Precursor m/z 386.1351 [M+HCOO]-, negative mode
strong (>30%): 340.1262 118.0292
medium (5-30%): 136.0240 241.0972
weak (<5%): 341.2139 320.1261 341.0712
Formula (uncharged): C16H18F3N3O2. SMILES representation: O=C(NCC(F)(F)F)C1CCN(Cc2nc3ccccc3o2)CC1. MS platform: Bruker timsTOF Pro 2. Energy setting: 20/40/60 eV combined. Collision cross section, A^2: 194.8.
